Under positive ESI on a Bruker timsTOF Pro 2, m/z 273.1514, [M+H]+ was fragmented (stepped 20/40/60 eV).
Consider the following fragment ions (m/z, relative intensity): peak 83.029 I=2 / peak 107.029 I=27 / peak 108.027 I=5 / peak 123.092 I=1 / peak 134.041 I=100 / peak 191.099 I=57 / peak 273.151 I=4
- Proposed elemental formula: C15H17FN4
- Top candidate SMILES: c1cc(C#N)cc(CNC(C)Cn2cc(C)cn2)c1F
- Any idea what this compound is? 4-fluoro-3-({[1-(4-methyl-1H-pyrazol-1-yl)propan-2-yl]amino}methyl)benzonitrile
